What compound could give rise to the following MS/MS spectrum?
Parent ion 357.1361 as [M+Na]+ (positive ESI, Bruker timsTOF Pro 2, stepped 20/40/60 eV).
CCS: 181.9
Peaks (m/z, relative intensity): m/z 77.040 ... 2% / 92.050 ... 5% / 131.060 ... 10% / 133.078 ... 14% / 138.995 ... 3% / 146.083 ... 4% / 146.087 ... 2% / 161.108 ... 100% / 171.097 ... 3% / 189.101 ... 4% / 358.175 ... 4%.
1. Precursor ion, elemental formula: C16H22N4NaO2S+
2. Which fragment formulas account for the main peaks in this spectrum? 161.108 C10H13N2+, 146.083 C9H10N2+, 131.060 C8H7N2+, 92.050 C6H6N+
3. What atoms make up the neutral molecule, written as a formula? C16H22N4O2S
4. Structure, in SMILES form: CCN1CCN(S(=O)(=O)c2c(C)nn(C)c2C)c2ccccc21
